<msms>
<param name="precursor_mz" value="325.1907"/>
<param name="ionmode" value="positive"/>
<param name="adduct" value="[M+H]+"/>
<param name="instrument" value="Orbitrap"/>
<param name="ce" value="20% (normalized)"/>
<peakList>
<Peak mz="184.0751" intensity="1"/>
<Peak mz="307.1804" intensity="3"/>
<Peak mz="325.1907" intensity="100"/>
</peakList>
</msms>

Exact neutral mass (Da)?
324.1838
Molecular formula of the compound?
C20H24N2O2
Chemical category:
Cinchona alkaloids
NP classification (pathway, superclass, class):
Alkaloids; Tryptophan alkaloids
Structure, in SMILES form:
C=CC1CN2CCC1CC2C(O)c1ccnc2ccc(OC)cc12
In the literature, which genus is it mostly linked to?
Cinchona
